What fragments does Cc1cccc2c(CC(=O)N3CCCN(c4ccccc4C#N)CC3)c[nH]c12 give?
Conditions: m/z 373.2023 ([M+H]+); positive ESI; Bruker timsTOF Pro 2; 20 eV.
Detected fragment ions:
144.0813:25 172.0763:4 202.1344:93 373.2032:100
Collision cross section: 191.3
